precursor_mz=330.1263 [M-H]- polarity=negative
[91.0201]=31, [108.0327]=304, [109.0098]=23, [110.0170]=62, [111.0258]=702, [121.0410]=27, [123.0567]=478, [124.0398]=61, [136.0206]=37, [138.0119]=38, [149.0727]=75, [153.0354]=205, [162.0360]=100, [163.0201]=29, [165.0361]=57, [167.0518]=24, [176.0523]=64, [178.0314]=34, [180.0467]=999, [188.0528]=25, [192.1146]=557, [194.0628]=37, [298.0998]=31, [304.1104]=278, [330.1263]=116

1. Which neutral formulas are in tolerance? C17H18FN3O3 (+1.1 ppm), C10H24ClFN5O2P (-1.3 ppm), C12H22ClN7S (-3.1 ppm), C11H27Cl2N5S (-8.6 ppm); 55 CHNOPSFCl formulas within 10 ppm
2. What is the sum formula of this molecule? C17H18FN3O3
3. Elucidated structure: c1cnc(N2CCN(C(=O)c3ccc(F)cc3O)CC2)cc1OC
4. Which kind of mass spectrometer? Bruker timsTOF Pro 2
5. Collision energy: 40 eV
6. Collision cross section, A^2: 181.0
